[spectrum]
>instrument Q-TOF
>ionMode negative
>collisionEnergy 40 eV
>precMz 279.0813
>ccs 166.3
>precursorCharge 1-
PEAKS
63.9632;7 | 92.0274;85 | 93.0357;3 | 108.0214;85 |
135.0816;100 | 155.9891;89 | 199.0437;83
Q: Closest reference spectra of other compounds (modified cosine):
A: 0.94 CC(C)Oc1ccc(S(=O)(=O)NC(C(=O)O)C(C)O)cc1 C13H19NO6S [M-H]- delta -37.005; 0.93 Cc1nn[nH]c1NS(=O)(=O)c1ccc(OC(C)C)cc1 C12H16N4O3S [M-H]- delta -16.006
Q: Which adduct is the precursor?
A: [M-H]-
Q: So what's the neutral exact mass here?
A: 280.0882
Q: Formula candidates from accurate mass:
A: C7H15F3N2O6 (+1.3 ppm), C13H16N2O3S (+1.5 ppm), C13H14ClFN4 (-1.9 ppm), C7H17N6O2PS (+5.2 ppm), C11H13FN6S (-7.4 ppm); 33 CHNOPSFCl formulas within 10 ppm
Q: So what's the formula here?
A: C13H16N2O3S
Q: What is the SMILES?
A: CC(C)Oc1ccc(S(=O)(=O)NC2(C#N)CC2)cc1
